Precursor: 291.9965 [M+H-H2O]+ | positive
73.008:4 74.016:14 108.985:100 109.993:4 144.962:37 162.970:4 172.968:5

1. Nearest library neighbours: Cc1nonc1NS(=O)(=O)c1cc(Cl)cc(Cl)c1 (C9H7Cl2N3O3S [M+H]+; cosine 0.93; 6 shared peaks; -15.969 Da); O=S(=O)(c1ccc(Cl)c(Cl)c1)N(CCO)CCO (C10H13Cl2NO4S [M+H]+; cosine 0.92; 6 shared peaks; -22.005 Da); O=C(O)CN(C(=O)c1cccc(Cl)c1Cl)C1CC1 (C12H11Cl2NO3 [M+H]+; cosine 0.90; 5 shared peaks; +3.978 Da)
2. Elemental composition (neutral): C11H13Cl2NO3S
3. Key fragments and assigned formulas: 144.962 C6H3Cl2+; 109.993 C6H3Cl+; 108.985 C6H2Cl+; 74.016 C6H2+; 73.008 C6H+
4. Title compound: 3,5-dichloro-N-[(1r,3s)-3-hydroxy-3-methylcyclobutyl]benzene-1-sulfonamide
5. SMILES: CC1(O)CC(NS(=O)(=O)c2cc(Cl)cc(Cl)c2)C1
6. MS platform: Bruker timsTOF Pro 2
7. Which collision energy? 60 eV
8. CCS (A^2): 161.6
